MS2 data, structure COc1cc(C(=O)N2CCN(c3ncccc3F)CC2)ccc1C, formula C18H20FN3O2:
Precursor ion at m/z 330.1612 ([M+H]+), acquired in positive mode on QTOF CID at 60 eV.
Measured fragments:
91.055, 100.0 / 121.065, 23.8 / 77.039, 21.9 / 149.061, 20.4 "C9H9O2+" / 106.042, 16.3 /
105.034, 10.8 "C7H5O+" / 93.071, 3.8
CCS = 174.2
